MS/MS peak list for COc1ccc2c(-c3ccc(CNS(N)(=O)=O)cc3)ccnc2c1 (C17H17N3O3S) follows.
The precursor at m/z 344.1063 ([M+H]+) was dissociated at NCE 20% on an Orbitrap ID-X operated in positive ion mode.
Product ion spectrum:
strong, above 30% of base peak: m/z 344.1066 [C17H18N3O3S+]
medium, 5-30%: m/z 327.0799 [C17H15N2O3S+], 265.1342 [C17H17N2O+]
